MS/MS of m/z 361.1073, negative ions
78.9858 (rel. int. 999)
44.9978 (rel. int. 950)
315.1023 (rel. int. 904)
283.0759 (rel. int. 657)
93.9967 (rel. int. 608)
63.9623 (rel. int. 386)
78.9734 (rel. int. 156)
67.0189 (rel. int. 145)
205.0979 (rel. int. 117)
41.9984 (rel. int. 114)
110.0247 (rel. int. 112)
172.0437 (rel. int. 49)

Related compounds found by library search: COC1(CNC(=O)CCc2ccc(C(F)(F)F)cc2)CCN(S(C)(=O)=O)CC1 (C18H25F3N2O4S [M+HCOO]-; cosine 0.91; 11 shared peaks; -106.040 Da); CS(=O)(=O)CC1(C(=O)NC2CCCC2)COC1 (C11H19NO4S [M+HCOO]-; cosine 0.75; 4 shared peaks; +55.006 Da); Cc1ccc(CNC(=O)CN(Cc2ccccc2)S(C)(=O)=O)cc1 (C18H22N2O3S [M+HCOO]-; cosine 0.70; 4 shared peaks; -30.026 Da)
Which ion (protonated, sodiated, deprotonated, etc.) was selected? [M+HCOO]-
Give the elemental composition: C13H20N2O5S
Which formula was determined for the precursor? C14H21N2O7S-
Label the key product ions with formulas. 315.1023 C13H19N2O5S-; 283.0759 C12H15N2O4S-; 78.9858 CH3O2S-
Structure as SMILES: C(NC(=O)c1ccoc1)C1(OC)CCN(S(C)(=O)=O)CC1
Instrument: Orbitrap ID-X, MSn scans merged into one pseudo-MS2
Which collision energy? stepped or merged NCE 15/20/40/60
